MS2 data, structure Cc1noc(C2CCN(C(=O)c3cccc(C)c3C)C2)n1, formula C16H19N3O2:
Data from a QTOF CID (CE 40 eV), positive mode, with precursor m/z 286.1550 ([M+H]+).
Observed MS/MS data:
77.039 7 C6H5+
79.055 10
103.054 8 C8H7+
105.070 100 C8H9+
133.065 95 C9H9O+
CCS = 167.3
